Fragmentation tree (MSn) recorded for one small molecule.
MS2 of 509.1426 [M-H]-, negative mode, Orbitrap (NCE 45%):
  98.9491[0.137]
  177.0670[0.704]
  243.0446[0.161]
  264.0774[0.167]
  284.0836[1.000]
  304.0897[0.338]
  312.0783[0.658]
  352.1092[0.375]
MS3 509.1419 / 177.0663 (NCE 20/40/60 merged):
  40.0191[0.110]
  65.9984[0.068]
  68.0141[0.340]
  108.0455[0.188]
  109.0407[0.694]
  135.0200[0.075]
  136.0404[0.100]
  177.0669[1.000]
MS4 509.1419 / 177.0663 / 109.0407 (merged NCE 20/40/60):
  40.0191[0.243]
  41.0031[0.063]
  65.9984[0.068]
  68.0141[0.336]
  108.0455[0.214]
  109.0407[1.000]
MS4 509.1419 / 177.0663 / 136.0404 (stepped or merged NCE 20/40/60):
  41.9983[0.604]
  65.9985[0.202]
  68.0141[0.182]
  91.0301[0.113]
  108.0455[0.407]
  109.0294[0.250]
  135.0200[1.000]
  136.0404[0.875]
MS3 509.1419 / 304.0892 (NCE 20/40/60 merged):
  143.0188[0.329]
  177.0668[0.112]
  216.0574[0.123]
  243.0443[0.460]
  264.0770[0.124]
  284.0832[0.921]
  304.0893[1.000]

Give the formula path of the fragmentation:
C26H20F3N4O4-, minus C17H11F3N2O2 gives C9H9N2O2-, minus C4H4O gives C5H5N2O-
C26H20F3N4O4-, minus C17H11F3N2O2 gives C9H9N2O2-, minus C2H3N gives C7H6NO2-
C26H20F3N4O4-, minus C8H9F2NO3 gives C18H11FN3O-
What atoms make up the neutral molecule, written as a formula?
C26H21F3N4O4
Identify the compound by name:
Altiratinib
Write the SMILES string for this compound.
O=C(Nc1cc(Oc2cc(F)c(NC(=O)C3(C(=O)Nc4ccc(F)cc4)CC3)cc2F)ccn1)C1CC1
